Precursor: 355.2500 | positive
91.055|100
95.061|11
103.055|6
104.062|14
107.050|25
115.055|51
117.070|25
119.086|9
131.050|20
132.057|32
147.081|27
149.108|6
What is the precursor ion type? [M+H]+. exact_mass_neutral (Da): 354.2420. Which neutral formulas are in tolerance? C21H30N4O (+2.2 ppm), C15H32F2N4O3 (-4.3 ppm), C16H30F4N4 (+5.8 ppm), C10H30N10O4 (-6.8 ppm); 22 CHNOPSFCl formulas within 10 ppm. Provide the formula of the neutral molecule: C21H30N4O. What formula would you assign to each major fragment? 147.081 C10H11O+, 131.050 C9H7O+, 117.070 C9H9+, 115.055 C9H7+, 107.050 C7H7O+, 104.062 C8H8+, 95.061 C5H7N2+, 91.055 C7H7+. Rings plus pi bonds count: 9. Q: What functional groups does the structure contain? methoxy, secondary amine, tertiary amine, benzene ring, piperidine, pyrazole. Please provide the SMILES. COc1ccccc1C=CCNCC1CCCN(C)C1c1ccnn1C. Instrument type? Bruker timsTOF Pro 2. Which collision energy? 60 eV. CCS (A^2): 185.0.
